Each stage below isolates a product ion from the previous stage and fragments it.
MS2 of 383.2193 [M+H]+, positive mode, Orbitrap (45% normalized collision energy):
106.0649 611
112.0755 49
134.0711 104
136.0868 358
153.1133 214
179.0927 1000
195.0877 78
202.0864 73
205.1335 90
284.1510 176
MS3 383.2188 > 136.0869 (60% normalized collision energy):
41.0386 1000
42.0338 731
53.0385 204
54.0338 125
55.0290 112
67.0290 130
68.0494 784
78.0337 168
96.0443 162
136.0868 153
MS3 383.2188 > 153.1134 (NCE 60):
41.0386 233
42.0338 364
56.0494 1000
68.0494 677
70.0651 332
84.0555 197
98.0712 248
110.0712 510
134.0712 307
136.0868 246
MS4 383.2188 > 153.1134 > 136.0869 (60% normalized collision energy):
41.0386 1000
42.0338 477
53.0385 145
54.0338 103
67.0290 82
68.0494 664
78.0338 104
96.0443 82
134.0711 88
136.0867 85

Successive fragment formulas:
C20H27N6O2+ -(C13H17N3O2)-> C7H10N3+
C20H27N6O2+ -(C13H14N2O2)-> C7H13N4+ -(H3N)-> C7H10N3+
Chemical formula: C20H26N6O2
2D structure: n1nc(C)n2c1CCC(NC(=O)Nc1cccc(CN3CCCCC3=O)c1)C2
